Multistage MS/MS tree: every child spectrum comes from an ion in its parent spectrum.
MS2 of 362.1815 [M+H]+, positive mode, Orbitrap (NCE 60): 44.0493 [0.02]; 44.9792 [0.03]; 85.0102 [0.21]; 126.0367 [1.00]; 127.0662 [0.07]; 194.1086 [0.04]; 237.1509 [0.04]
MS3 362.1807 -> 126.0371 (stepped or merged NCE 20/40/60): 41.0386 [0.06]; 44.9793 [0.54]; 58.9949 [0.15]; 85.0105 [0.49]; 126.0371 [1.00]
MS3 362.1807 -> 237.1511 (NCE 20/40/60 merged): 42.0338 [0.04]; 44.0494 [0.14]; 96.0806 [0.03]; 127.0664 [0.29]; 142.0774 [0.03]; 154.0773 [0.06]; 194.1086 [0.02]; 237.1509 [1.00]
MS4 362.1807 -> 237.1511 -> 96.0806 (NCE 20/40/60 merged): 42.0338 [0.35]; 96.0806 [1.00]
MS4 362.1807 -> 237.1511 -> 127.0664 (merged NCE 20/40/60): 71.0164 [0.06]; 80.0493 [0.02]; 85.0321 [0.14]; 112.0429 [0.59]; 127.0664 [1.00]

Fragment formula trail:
C18H25FN5S+ -(C12H17FN4)-> C6H8NS+
C18H25FN5S+ -(C6H7NS)-> C12H18FN4+ -(C6H8FN3)-> C6H10N+
C18H25FN5S+ -(C6H7NS)-> C12H18FN4+ -(C6H10N2)-> C6H8FN2+
- What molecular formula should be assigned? C18H24FN5S
- In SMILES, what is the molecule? C(C)c1ncnc(N2CC3CN(Cc4sc(C)nc4C)CC3C2)c1F
